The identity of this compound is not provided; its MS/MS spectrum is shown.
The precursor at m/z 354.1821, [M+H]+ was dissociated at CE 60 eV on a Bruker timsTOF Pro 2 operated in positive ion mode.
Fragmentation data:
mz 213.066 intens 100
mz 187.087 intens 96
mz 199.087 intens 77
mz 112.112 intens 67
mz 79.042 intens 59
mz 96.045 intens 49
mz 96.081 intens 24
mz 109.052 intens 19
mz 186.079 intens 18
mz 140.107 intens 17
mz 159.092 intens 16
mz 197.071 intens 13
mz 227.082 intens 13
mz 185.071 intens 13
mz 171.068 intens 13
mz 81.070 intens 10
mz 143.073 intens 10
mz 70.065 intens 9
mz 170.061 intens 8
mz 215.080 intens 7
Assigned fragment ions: 213.066 C12H9N2O2+; 199.087 C12H11N2O+; 187.087 C11H11N2O+; 112.112 C7H14N+; 79.042 C5H5N+
Which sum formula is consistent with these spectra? C20H23N3O3
Write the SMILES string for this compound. O=C(CN1CCCCCCC1=O)Nc1ccc(Oc2ccncc2)cc1
